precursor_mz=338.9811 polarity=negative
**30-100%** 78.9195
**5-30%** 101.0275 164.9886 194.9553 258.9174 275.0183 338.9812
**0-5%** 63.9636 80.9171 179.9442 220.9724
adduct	[M-H]-
formula	C13H13BrN2O2S
fragments	258.9174 C7H4BrN2O2S-, 164.9886 C7H3NO2S-, 101.0275 C7H3N-, 78.9195 Br-, 63.9636 O2S-
diagnostic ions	78.9195 = bromide
smiles	N#Cc1cc(Br)cc(S(=O)(=O)NC2CC3CC3C2)c1
instrument	Bruker timsTOF Pro 2
collision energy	40 eV
ccs	167.2
